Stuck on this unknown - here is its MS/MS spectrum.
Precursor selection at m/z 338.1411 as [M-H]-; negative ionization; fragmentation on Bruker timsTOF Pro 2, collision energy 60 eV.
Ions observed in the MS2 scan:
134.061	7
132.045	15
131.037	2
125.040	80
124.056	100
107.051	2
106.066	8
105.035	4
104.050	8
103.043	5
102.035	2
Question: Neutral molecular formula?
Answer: C17H22FNO5
Question: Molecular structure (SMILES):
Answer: Cc1ccc(F)c(OCC(=O)NCC(C(=O)O)C2CCOCC2)c1
